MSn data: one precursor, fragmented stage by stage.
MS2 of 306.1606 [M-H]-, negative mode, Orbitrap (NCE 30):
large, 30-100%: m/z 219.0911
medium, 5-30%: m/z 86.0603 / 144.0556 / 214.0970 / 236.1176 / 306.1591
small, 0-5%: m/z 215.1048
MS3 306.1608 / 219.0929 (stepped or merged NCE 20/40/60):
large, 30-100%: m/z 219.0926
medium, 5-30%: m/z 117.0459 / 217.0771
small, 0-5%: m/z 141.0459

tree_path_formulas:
C19H20N3O-, minus C4H9NO gives C15H11N2-
formula: C19H21N3O
smiles: CC(C)C(=O)NC(Cc1ccccc1)c1nc2ccccc2[nH]1
